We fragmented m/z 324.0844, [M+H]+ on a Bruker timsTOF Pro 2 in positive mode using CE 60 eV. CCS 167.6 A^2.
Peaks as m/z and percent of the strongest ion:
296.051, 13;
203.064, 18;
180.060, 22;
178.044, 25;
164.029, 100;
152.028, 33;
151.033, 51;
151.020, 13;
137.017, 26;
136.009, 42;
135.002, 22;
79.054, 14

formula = C14H17N3O2S2
smiles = C1CC2(C1)CCN(c1ncnc3ccsc13)CCS2(=O)=O
name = 8-{thieno[3,2-d]pyrimidin-4-yl}-5lambda6-thia-8-azaspiro[3.6]decane-5,5-dione
